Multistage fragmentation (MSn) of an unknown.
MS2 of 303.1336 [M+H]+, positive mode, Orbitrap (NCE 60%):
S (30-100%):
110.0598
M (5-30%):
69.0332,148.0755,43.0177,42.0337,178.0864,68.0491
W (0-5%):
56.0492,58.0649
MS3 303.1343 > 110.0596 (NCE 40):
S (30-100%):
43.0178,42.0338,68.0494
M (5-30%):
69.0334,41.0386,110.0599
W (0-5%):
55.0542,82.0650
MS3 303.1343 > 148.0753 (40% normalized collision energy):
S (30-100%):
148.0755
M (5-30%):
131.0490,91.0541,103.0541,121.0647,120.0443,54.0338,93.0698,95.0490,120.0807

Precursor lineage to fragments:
C16H19N2O4+ -(C10H11NO3)-> C6H8NO+
C16H19N2O4+ -(C7H9NO3)-> C9H10NO+
Formula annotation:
C16H18N2O4
Write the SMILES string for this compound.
Cc1nc(CN2CCOc3ccccc3C2C(=O)O)oc1C
